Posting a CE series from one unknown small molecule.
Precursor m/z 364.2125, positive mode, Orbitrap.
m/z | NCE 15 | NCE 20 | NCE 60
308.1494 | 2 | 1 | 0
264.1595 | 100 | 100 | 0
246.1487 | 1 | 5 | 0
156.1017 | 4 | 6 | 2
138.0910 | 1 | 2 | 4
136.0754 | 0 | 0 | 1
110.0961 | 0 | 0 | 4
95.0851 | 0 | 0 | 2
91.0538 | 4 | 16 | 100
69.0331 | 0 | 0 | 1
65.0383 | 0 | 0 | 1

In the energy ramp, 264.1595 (C15H22NO3+) starts as the base peak and 91.0538 (C7H7+) ends as it.
1. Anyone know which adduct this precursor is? [M+H]+
2. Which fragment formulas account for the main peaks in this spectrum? 264.1595 C15H22NO3+, 91.0538 C7H7+
3. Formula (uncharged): C20H29NO5
4. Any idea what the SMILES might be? CC(C(=O)OCc1ccccc1)C(O)C1CCCN1C(=O)OC(C)(C)C
